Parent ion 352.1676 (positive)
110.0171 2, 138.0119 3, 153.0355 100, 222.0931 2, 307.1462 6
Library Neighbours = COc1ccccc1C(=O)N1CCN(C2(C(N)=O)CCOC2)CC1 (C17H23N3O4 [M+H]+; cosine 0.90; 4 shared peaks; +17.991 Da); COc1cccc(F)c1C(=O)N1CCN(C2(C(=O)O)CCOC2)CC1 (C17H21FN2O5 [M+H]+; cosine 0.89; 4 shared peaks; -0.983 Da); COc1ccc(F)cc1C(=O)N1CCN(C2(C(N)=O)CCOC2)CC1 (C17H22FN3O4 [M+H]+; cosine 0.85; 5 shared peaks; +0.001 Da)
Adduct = [M+H]+
Neutral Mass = 351.1594
Formula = C17H22FN3O4
Precursor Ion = C17H23FN3O4+
Smiles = COc1cccc(F)c1C(=O)N1CCN(C2(C(N)=O)CCOC2)CC1
Instrument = Bruker timsTOF Pro 2
Collision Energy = 40 eV
Ccs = 182.2
